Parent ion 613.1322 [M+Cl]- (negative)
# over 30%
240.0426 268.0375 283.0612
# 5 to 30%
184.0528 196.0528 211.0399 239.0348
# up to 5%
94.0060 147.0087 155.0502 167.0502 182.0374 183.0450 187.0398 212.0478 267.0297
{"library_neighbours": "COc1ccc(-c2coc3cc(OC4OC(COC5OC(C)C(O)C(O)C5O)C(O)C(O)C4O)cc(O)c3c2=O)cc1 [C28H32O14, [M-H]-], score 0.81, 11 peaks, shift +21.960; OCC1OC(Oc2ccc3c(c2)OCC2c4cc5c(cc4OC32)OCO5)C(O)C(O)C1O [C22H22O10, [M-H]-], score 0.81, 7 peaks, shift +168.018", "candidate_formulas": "C15H29F6N8O5PS (+0.8 ppm), C28H31FO10S (+1.0 ppm), C27H30O14 (-1.3 ppm), C31H29F2N2O3PS (+4.1 ppm); 398 CHNOPSFCl formulas within 5 ppm", "formula": "C27H30O14", "class": "Phenylpropanoids and polyketides / Isoflavonoids", "smiles": "COc1cc2c(=O)c(-c3ccc(O)cc3)coc2cc1OC1OC(COC2OCC(O)C(O)C2O)C(O)C(O)C1O", "name": "6''-O-xylosyl-glycitin", "instrument": "Orbitrap ID-X, MSn scans merged into one pseudo-MS2", "collision_energy": "NCE 20/30/40/60 merged"}
